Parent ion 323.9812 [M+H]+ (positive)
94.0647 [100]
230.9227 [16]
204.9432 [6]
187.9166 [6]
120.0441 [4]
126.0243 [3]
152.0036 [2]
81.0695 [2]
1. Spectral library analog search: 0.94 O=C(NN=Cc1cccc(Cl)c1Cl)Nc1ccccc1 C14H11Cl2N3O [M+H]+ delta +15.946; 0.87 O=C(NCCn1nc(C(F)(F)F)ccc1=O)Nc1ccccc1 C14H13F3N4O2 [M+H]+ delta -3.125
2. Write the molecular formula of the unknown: C12H10BrN3OS
3. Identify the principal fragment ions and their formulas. 230.9227 C6H4BrN2OS+; 204.9432 C5H6BrN2S+; 187.9166 C5H3BrNS+; 120.0441 C7H6NO+; 94.0647 C6H8N+
4. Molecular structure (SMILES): c1(NC(=O)NN=Cc2ccc(Br)s2)ccccc1
5. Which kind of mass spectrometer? Orbitrap ID-X
6. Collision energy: NCE 30%
